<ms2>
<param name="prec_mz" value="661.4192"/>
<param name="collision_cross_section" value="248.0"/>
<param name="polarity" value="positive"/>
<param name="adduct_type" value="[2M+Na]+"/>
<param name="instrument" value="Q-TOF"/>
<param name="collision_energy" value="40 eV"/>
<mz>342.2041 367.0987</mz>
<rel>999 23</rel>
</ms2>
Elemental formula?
C19H29NO3
